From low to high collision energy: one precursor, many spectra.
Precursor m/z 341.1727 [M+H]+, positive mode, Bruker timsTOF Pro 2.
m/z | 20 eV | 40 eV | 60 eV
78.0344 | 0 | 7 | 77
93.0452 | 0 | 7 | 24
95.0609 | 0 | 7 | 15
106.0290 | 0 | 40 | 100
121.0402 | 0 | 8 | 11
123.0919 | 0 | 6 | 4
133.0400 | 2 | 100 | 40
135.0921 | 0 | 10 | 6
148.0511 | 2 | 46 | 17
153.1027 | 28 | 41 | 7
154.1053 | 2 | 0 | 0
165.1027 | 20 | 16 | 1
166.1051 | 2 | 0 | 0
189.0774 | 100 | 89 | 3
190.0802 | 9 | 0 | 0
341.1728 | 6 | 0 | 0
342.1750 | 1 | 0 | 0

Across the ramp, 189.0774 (C9H9N4O+) is the base peak at the low end and 106.0290 (C6H4NO+) at the high end.
{"fragments": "189.0774 C9H9N4O+; 165.1027 C9H13N2O+; 153.1027 C8H13N2O+; 148.0511 C7H6N3O+; 135.0921 C8H11N2+; 133.0400 C7H5N2O+; 121.0402 C6H5N2O+; 106.0290 C6H4NO+", "formula": "C17H20N6O2", "smiles": "Cc1noc(-c2cccnc2NCC2CCOC2c2cnn(C)c2)n1"}
